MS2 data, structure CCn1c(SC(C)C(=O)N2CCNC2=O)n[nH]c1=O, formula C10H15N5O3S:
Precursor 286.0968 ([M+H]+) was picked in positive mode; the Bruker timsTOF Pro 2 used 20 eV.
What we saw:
 m/z (Th)        RA
  87.0558         9
  99.0558         3
 141.0665       100
 172.0543        11
 200.0493        53
 286.0974         9
CCS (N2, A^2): 162.3
